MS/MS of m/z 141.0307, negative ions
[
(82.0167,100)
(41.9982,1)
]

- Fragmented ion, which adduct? [M-H]-
- Neutral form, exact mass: 142.0378
- Candidate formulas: C5H6N2O3 (+0.9 ppm), C3H8F2N2S (+2.5 ppm)
- Molecular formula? C5H6N2O3
- Report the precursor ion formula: C5H5N2O3-
- Which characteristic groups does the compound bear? carboxylic acid, pyrazole
- Output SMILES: Cn1[nH]cc(C(=O)O)c1=O
- MS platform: Orbitrap ID-X
- Energy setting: NCE 60%
